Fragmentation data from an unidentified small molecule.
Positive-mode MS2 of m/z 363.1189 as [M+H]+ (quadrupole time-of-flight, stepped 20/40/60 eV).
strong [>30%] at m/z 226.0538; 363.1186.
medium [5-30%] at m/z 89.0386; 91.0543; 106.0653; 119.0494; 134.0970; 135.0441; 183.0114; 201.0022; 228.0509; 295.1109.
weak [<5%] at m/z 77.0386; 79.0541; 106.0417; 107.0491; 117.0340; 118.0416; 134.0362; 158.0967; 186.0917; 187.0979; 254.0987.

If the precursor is [M+H]+, then M = 363.1189 - 1.0073 = 362.1116 Da.
Neutral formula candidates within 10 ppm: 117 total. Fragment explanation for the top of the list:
C13H14F4N6O2 +0.5 ppm, 100%
C15H20F2N2O4S +1.2 ppm, 100%
C18H17ClF2N4 +1.8 ppm, 100%
C16H16F2N6S -2.5 ppm, 100%
The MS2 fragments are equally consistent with C15H20F2N2O4S and with C13H14F4N6O2; C15H20F2N2O4S is the formula (+1.2 ppm, RDBE 6).
Fragment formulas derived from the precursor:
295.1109 C14H19N2O3S+, loss of CH2F2O
186.0917 C12H12NO+, loss of C3H9F2NO3S
183.0114 C8H7O3S+, loss of C7H14F2N2O
134.0970 C9H12N+, loss of C6H9F2NO4S
119.0494 C8H7O+, loss of C7H14F2N2O3S
118.0416 C8H6O+, loss of C7H15F2N2O3S
106.0653 C7H8N+, loss of C8H13F2NO4S
91.0543 C7H7+, loss of C8H14F2N2O4S
89.0386 C7H5+, loss of C8H16F2N2O4S
Annotation: CCNS(=O)(=O)c1ccc(C)c(C(=O)N2CCC(OC(F)F)C2)c1, C15H20F2N2O4S
The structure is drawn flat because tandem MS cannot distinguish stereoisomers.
